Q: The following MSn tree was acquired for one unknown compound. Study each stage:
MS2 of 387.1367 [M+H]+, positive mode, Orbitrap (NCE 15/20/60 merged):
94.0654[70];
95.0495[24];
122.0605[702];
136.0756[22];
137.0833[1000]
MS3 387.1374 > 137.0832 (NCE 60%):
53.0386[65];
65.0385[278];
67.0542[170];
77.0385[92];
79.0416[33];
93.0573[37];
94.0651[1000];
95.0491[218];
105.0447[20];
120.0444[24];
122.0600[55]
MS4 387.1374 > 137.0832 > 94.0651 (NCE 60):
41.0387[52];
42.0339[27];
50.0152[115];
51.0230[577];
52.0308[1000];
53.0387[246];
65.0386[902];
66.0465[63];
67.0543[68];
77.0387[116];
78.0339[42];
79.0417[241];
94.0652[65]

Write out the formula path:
C20H23N2O4S+ -(C12H12NO3S)-> C8H11NO+ -(C2H3O)-> C6H8N+
Molecular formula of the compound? C20H22N2O4S. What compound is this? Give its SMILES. COc1ccccc1N(C)S(=O)(=O)c1ccc2c(c1)N(C(=O)C1CC1)CC2.
